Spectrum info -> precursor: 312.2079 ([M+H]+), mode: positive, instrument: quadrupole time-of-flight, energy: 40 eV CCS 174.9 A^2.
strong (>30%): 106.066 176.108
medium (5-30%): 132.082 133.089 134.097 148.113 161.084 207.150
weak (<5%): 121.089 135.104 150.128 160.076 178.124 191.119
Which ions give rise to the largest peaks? 176.108 C11H14NO+; 148.113 C10H14N+; 106.066 C7H8N+. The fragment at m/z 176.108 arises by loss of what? C8H12N2. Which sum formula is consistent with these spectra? C19H25N3O. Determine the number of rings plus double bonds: 9. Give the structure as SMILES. CCc1nc(C(C)C)ccc1C(=O)N(C)CCc1ccncc1.
